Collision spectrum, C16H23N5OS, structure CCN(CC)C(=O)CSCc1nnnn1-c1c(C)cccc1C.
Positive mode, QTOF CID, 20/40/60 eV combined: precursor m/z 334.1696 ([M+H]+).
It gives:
Peak | Product m/z | Height | label
--- | --- | --- | ---
1 | 72.0820 | 24 | C4H10N+
2 | 86.0971 | 100 | C5H12N+
3 | 108.0456 | 14 | 
4 | 130.0655 | 15 | 
5 | 132.0678 | 19 | 
6 | 132.0885 | 14 | 
7 | 145.0753 | 33 | 
8 | 147.0915 | 46 | 
9 | 159.0934 | 81 | 
10 | 160.0795 | 97 | C7H14NOS+
11 | 160.0996 | 82 | 
12 | 191.0636 | 76 | 
13 | 196.0688 | 28 | 
14 | 230.1164 | 16 | 
15 | 233.0696 | 19 | 
16 | 334.1712 | 30 | C16H24N5OS+
